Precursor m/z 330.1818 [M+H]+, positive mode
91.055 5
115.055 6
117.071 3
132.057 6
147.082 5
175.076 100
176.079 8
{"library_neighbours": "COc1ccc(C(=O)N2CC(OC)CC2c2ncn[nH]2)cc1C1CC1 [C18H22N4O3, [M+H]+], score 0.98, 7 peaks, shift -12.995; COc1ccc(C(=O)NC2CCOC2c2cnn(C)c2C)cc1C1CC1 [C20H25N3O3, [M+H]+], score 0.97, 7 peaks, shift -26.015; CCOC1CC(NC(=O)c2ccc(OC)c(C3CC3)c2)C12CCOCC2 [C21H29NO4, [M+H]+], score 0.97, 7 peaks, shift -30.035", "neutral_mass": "329.1739", "candidate_formulas": "C9H25FN7O3P (+1.4 ppm), C18H23N3O3 (+1.8 ppm), C11H20FN9O2 (+6.5 ppm); 36 CHNOPSFCl formulas within 10 ppm", "formula": "C18H23N3O3", "groups": "amide, methoxy, urea, benzene ring, piperidine", "smiles": "C1C2NC(=O)N(C)C2CCN1C(=O)c1ccc(OC)c(C2CC2)c1", "instrument": "Bruker timsTOF Pro 2", "collision_energy": "40 eV", "ccs": "179.4"}
